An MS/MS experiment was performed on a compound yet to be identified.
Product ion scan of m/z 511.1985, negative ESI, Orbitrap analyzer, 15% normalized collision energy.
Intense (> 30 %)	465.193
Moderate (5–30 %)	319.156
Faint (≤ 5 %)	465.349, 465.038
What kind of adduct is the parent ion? [M+HCOO]-
Molecular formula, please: C28H26N4O3
What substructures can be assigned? amide; benzene ring; pyridine; piperidine
Annotated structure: O=C(Nc1cccc(C(=O)N2CCC(c3c[nH]c4ncccc34)CC2)c1)C1Cc2ccccc2O1
